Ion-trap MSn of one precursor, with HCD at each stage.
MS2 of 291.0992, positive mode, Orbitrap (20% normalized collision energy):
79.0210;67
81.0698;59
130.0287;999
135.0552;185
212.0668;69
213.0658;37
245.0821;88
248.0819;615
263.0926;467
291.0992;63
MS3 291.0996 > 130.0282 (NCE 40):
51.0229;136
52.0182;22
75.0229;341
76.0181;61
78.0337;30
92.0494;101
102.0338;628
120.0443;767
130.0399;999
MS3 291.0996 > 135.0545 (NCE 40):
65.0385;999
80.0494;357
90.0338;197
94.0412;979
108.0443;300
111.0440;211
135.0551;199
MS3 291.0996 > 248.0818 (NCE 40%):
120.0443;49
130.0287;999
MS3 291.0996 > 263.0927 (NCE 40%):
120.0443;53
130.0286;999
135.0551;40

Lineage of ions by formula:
C15H11N6O+ -(C7H7N5)-> C8H4NO+
C15H11N6O+ -(N2)-> C15H11N4O+
Precursor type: [M+H]+. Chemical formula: C15H10N6O. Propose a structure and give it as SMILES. N#Cc1cccc(C(=O)Nc2cccc(-c3nn[nH]n3)c2)c1. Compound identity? 3-Cyano-N-[3-(1H-tetrazol-5-yl)-phenyl]-benzamide.
